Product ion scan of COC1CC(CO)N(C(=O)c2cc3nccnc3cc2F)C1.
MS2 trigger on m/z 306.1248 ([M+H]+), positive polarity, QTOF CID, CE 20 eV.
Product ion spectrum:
Dominant at m/z 175.0309 [C9H4FN2O+]; 306.1252 [C15H17FN3O3+].
Intermediate at m/z 82.0662 [C5H8N+]; 114.0921 [C6H12NO+]; 248.0834 [C12H11FN3O2+]; 274.0993 [C14H13FN3O2+]; 288.1148 [C15H15FN3O2+].
Ion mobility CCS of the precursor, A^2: 167.1
